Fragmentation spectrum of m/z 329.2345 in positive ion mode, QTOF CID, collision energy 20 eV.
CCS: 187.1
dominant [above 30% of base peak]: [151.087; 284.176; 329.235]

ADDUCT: [M+H]+
CANDIDATE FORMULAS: C11H30ClFN8 (+1.9 ppm), C19H28N4O (+2.8 ppm), C18H33ClN2O (-2.8 ppm); 13 CHNOPSFCl formulas within 10 ppm
FORMULA: C19H28N4O
FRAGMENTS: 284.176 C17H22N3O+, 151.087 C8H11N2O+
NEUTRAL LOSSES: C2H7N (dimethylamine or ethylamine) to 284.176
SMILES: CC(C)c1cc(C(=O)NC(C)C(c2ccccc2)N(C)C)nn1C
